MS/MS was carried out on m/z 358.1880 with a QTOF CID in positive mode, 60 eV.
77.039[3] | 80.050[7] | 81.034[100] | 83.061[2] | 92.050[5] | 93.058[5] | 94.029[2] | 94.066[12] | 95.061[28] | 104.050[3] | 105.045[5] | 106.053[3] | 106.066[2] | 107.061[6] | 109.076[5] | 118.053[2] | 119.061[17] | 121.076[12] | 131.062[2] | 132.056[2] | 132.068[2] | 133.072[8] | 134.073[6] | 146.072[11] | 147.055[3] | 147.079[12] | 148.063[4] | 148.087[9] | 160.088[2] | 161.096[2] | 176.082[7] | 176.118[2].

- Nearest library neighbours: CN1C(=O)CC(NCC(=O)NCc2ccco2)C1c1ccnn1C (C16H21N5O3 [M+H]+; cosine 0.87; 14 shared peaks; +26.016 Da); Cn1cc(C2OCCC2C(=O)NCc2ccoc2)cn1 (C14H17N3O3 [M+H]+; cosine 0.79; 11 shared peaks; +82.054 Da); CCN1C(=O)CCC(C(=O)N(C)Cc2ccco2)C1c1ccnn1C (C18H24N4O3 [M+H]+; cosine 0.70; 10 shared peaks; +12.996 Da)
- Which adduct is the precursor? [M+H]+
- Mass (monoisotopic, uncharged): 357.1801
- From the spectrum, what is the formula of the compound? C18H23N5O3
- Formula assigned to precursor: C18H24N5O3+
- What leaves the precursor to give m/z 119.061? C11H17N3O3
- SMILES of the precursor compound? Cn1nccc1C1C(NCC(=O)NCc2ccco2)CC(=O)N1C1CC1
